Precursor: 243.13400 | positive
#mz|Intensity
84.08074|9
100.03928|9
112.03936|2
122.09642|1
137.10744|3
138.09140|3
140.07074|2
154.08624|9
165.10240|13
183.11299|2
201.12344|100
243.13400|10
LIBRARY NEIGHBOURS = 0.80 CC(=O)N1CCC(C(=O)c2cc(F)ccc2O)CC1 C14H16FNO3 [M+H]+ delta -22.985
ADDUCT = [M+H]+
FORMULA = C11H18N2O4
FRAGMENTS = 201.12344 C9H17N2O3+, 165.10240 C9H13N2O+, 84.08074 C5H10N+
CLASS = Carboxylic acid derivatives
SMILES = CC(=O)N(O)CCCCCN1C(=O)CCC1=O
NAME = UNII-73HDP58ZFK
INSTRUMENT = Orbitrap ID-X
COLLISION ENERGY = 20% (normalized)
